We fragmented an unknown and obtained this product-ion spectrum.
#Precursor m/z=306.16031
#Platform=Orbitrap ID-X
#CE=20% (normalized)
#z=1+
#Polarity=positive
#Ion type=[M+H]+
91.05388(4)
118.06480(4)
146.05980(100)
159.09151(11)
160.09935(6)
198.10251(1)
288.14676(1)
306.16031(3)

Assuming [M+H]+, what neutral mass results? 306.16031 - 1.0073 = 305.1530 Da.
5 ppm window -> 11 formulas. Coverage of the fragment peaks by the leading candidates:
C19H19N3O +0.7 ppm, 99%
C16H20FN3O2 -3.0 ppm, 99%
C7H22F2N7O2P -3.4 ppm, 91%
Result: C19H19N3O (+0.7 ppm, RDBE 12). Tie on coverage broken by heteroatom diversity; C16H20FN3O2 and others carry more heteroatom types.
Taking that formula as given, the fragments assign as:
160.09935 C10H12N2+, loss of C9H8NO
159.09151 C10H11N2+, loss of C9H9NO
146.05980 C9H8NO+, loss of C10H12N2
118.06480 C8H8N+, loss of C11H12N2O
91.05388 C7H7+, loss of C12H13N3O; benzyl/tropylium
Explained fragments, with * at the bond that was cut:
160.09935 *N1N=C(C)CC1c1ccccc1
159.09151 *N1N=C(C)CC1c1ccccc1
146.05980 *C(C#N)c1ccccc1OC
91.05388 *C(*)c1ccccc1
Taken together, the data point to COc1ccccc1C(C#N)N1N=C(C)CC1c1ccccc1 (C19H19N3O).
Isomeric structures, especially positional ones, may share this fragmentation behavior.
